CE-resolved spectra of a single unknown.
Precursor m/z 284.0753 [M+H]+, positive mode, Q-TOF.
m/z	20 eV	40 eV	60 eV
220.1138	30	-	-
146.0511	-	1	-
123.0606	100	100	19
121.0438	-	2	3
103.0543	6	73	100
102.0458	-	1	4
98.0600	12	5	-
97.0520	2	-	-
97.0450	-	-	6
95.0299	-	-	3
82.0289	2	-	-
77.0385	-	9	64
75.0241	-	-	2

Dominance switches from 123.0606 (C8H8F+) to 103.0543 (C8H7+) across the collision energy range.
1. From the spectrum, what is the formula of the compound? C13H14FNO3S
2. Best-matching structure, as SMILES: Cc1cc(CS(=O)(=O)C(C)c2ccc(F)cc2)on1
